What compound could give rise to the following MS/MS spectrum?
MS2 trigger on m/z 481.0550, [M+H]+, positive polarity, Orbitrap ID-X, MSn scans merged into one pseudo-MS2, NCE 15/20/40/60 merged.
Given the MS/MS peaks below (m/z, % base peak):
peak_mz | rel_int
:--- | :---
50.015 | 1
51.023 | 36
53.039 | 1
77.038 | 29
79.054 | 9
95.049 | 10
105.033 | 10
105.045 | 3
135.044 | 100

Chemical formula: C20H20N2O6S3
Output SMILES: CCS(=O)(=O)c1nc(S(=O)(=O)c2ccc(C)cc2)c(NCc2ccc3c(c2)OCO3)s1
